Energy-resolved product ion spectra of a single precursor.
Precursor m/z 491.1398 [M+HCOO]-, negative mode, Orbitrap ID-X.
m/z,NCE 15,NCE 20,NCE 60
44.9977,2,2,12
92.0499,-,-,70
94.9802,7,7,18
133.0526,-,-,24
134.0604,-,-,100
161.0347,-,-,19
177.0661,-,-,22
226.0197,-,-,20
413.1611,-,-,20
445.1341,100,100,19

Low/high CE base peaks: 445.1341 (C24H21N4O3S-) / 134.0604 (C8H8NO-).
Q: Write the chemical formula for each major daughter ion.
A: 445.1341 C24H21N4O3S-, 413.1611 C24H21N4O3-, 177.0661 C9H9N2O2-, 134.0604 C8H8NO-, 92.0499 C6H6N-
Q: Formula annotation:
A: C24H22N4O3S
Q: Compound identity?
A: 4-ACETAMIDO-N-[(6-ETHYL-5-OXO-5,6-DIHYDROPYRIDO[2,3-B][1,5]BENZOTHIAZEPIN-9-YL)METHYL]BENZAMIDE
Q: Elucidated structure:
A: CCN1C(=O)c2cccnc2Sc2cc(CNC(=O)c3ccc(NC(C)=O)cc3)ccc21
